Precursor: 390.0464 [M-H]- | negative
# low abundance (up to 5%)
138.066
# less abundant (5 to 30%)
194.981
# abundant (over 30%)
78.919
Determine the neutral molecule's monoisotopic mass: 391.0532
What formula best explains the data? C17H18BrN3O3
Notable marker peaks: 78.919 = bromide
SMILES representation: Cc1cc(C(=O)N2CC(C(=O)O)C(c3ccc(Br)cc3)C2)n(C)n1
Exam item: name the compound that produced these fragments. rac-(3R,4S)-4-(4-bromophenyl)-1-(1,3-dimethyl-1H-pyrazole-5-carbonyl)pyrrolidine-3-carboxylic acid
Instrument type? Bruker timsTOF Pro 2
Which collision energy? 40 eV
CCS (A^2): 190.5
